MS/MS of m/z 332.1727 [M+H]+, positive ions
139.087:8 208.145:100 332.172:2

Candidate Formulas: C16H21N5O3 (+3.0 ppm), C11H22ClN9O (+5.6 ppm), C13H22F5N3O (-8.7 ppm); 34 CHNOPSFCl formulas within 10 ppm
Formula: C16H21N5O3
Smiles: C1CN(C(=O)Nc2nocc2C)CC1Oc1cccnc1N(C)C
Instrument: Bruker timsTOF Pro 2
Collision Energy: 20 eV
Ccs: 171.0
